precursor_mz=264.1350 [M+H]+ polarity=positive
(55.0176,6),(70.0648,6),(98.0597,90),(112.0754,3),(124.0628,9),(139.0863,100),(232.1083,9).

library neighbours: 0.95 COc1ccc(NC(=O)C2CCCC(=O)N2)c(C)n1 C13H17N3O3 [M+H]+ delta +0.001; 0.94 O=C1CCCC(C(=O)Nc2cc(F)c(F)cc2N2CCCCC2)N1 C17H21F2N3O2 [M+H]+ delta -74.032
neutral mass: 263.1270
formula: C13H17N3O3
fragments: 232.1083 C12H14N3O2+, 139.0863 C7H11N2O+, 124.0628 C6H8N2O+, 98.0597 C5H8NO+, 55.0176 C3H3O+
rdbe: 7
smiles: COc1ncc(C)cc1NC(=O)C1CCCC(=O)N1
instrument: Orbitrap ID-X
collision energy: NCE 30%
